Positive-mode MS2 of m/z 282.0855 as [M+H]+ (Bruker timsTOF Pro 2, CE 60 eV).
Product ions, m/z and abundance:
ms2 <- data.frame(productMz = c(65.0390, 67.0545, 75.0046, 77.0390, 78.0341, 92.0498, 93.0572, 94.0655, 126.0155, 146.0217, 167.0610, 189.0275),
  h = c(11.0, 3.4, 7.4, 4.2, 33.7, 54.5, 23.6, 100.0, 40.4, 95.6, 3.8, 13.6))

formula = C13H10F3N3O
groups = amide; pyridine; trifluoromethyl
name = 6-methyl-N-[4-(trifluoromethyl)pyridin-2-yl]pyridine-3-carboxamide
smiles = Cc1ccc(C(=O)Nc2cc(C(F)(F)F)ccn2)cn1
